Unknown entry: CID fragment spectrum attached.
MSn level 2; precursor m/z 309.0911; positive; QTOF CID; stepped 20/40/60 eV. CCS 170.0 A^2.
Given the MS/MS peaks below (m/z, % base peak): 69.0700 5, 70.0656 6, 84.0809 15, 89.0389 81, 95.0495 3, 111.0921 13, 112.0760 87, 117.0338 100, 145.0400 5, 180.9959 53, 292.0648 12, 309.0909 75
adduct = [M+H]+
neutral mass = 308.0831
fragments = 180.9959 C8H5O3S+; 117.0338 C8H5O+; 112.0760 C6H10NO+; 89.0389 C7H5+; 84.0809 C5H10N+
diagnostic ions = 84.0809 = tetrahydropyridinium (piperidine type)
formula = C14H16N2O4S
smiles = CC1NC(=O)CCC1NS(=O)(=O)c1cccc2ccoc12
name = N-(2-methyl-6-oxopiperidin-3-yl)-1-benzofuran-7-sulfonamide
